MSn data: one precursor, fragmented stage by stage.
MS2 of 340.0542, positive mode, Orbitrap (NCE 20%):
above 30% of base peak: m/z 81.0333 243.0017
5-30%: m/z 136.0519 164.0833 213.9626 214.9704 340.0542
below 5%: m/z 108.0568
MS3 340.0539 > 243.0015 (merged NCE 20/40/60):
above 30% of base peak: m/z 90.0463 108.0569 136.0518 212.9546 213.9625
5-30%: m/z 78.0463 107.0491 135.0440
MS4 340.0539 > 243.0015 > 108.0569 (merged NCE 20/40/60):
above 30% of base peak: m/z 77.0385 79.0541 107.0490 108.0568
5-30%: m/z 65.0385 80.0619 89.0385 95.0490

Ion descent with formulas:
C15H19BrNO3+ -(C5H7NO)-> C10H12BrO2+
Adduct	[M+H]+
Formula	C15H18BrNO3
Smiles	c1c(Br)cc(OC)c(OCC)c1CNCc1ccco1
